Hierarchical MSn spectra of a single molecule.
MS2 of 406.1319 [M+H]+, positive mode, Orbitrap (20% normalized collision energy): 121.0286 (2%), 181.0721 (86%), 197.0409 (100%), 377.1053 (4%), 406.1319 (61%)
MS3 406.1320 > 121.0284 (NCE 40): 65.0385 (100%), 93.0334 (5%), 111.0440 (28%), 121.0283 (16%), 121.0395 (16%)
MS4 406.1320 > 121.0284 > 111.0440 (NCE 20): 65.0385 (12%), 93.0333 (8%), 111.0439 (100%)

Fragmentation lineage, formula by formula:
C18H18F2N5O4+ -(C11H13F2N5O2)-> C7H5O2+
Question: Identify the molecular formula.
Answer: C18H17F2N5O4
Question: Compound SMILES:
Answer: Cn1ccnc1C1(CNC(=O)c2ccc(OC3CC3(F)F)cc2)NC(=O)NC1=O
